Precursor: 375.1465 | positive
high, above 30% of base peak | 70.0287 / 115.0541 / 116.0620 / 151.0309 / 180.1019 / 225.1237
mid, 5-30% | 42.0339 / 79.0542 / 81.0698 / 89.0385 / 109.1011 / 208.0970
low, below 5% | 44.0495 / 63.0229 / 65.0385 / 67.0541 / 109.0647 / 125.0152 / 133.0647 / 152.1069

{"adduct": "[M+H]+", "candidate_formulas": "C20H23ClN2O3 (-1.3 ppm), C10H23FN6O6S (+2.3 ppm), C13H23ClN8OS (-3.2 ppm), C14H28Cl2N2O5 (+4.5 ppm); 53 CHNOPSFCl formulas within 5 ppm", "formula": "C20H23ClN2O3", "smiles": "CC(C(=O)NC1CCc2cc(Cl)ccc21)N1C(=O)C2CCCCC2C1=O", "name": "N-(5-chloro-2,3-dihydro-1H-inden-1-yl)-2-(1,3-dioxo-octahydro-1H-isoindol-2-yl)propanamide", "instrument": "Orbitrap ID-X, MSn scans merged into one pseudo-MS2", "collision_energy": "merged NCE 15/20/40/60"}
